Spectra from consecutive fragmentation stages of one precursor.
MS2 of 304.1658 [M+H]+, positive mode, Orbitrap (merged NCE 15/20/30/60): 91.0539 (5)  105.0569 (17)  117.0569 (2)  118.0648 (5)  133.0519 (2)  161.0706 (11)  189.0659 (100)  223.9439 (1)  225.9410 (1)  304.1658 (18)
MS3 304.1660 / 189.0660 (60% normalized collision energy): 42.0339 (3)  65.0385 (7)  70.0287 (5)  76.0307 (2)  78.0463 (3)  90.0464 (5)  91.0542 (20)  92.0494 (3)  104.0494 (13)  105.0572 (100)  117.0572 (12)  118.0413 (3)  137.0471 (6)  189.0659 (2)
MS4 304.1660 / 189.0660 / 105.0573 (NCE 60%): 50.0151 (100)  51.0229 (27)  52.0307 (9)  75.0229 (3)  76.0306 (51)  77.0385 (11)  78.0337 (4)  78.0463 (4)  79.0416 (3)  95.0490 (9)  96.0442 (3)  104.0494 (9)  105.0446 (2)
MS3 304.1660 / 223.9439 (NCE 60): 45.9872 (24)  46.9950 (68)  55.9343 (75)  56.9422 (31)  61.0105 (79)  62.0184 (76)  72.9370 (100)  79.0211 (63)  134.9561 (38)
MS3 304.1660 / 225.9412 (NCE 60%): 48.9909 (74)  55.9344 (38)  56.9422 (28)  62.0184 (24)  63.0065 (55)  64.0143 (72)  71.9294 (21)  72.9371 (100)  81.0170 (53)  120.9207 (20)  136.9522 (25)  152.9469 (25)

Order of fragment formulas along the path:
C16H22N3O3+, minus C6H13NO gives C10H9N2O2+, minus C3H2NO2 gives C7H7N+
1. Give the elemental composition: C16H21N3O3
2. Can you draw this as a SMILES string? CC1CCOCCN1C(=O)c1ccc(N2CCNC2=O)cc1
